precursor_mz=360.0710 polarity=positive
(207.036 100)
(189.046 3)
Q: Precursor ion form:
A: [M+H-H2O]+
Q: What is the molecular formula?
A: C18H14ClF2N3O2
Q: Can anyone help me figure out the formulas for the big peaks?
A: 207.036 C10H5F2N2O+; 189.046 C10H6FN2O+
Q: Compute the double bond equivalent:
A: 12
Q: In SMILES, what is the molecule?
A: O=C(NCC(O)c1cccc(Cl)c1)c1cn[nH]c1-c1c(F)cccc1F
Q: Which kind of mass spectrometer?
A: Orbitrap ID-X
Q: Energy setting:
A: 30% (normalized)
